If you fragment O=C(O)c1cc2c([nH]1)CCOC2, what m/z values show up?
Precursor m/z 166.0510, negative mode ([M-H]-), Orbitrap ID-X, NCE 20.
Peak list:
30-100%: 92.050; 136.040; 166.050 | 5-30%: 122.061
